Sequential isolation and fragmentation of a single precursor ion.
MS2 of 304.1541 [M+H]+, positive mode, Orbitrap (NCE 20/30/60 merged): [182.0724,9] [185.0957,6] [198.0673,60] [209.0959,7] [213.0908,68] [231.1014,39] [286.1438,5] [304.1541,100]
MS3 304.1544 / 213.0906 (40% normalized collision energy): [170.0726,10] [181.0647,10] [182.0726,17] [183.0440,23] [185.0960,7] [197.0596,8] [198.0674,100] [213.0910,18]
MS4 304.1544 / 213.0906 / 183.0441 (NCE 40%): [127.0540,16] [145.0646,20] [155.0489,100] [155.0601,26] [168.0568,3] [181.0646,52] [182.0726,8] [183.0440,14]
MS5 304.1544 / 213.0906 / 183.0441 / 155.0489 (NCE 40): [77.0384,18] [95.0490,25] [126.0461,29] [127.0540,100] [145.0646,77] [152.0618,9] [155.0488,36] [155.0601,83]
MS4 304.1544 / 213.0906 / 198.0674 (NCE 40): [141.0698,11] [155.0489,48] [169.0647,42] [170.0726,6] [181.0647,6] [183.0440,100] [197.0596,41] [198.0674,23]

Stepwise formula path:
C17H22NO4+, minus C3H9NO2 gives C14H13O2+, minus C2H6 gives C12H7O2+, minus CO gives C11H7O+
C17H22NO4+, minus C3H9NO2 gives C14H13O2+, minus CH3 gives C13H10O2+
Formula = C17H21NO4
Class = Amaryllidaceae alkaloids
Smiles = C[N+]1([O-])CCC23C=CC(O)CC2Oc2c(OC)ccc(c23)C1
Name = Galanthamine N-Oxide
